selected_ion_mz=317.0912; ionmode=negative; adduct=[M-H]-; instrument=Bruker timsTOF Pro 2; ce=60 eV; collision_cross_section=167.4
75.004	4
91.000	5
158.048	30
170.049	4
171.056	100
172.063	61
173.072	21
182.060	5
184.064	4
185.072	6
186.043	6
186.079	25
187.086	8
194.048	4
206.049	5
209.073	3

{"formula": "C14H14F4N2O2", "smiles": "CCc1ccc2nc(COCC(F)(F)C(F)F)[nH]c(=O)c2c1"}
